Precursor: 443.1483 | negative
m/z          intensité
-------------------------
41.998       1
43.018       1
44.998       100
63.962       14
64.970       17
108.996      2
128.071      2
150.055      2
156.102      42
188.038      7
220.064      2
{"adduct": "[M+HCOO]-", "candidate_formulas": "C14H20ClFN10O (+1.7 ppm), C17H29F2O4PS (+2.2 ppm), C18H26N2O6S (-2.7 ppm); 71 CHNOPSFCl formulas within 5 ppm", "formula": "C18H26N2O6S", "smiles": "CCOC(=O)C1CCN(S(=O)(=O)CCNC(=O)c2ccc(OC)cc2)CC1", "instrument": "Orbitrap ID-X", "collision_energy": "60% (normalized)"}
